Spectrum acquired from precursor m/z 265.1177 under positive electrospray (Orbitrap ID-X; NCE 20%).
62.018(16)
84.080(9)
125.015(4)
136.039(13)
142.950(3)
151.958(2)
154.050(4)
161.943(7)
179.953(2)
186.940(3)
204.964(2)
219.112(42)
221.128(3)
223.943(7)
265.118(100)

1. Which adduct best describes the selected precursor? [M+H]+
2. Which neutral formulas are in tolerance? C11H18F2N2OS (-1.4 ppm), C7H17N6O3P (+1.7 ppm), C13H16N2O4 (-2.2 ppm), C14H17FN2S (+2.9 ppm), C13H22ClFS (-4.0 ppm); 8 CHNOPSFCl formulas within 5 ppm
3. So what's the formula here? C13H16N2O4
4. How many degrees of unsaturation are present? 7
5. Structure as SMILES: C(=O)(O)C1CCCCN1C(=O)c1ccn(C)c(=O)c1
